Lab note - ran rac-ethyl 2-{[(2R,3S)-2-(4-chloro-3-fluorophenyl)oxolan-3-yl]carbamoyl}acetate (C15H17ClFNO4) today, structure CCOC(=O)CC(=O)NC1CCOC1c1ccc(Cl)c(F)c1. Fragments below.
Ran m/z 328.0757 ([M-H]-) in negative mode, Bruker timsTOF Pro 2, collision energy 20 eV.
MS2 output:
m/z 208.030, intensità 402 / m/z 210.011, intensità 78 / m/z 238.046, intensità 999
CCS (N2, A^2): 184.7
